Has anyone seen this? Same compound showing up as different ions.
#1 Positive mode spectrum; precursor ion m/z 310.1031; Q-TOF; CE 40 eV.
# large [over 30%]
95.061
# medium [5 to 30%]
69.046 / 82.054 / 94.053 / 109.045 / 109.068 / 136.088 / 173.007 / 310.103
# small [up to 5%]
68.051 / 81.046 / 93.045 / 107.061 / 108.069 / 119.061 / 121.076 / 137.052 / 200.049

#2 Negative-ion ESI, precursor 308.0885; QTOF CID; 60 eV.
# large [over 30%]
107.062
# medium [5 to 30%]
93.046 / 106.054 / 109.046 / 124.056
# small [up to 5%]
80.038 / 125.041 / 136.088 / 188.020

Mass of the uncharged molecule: 309.0958 from 310.1031 as [M+H]+; 309.0958 from 308.0885 as [M-H]-.
Formula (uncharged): C14H16FN3O2S
Assign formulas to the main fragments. from the [M+H]+ precursor, 173.007 C7H6FO2S+; 109.045 C7H6F+; 95.061 C5H7N2+; 94.053 C5H6N2+; 69.046 C3H5N2+
Output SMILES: c1cc(S(=O)(=O)N2CCC(c3ncc[nH]3)C2)cc(C)c1F
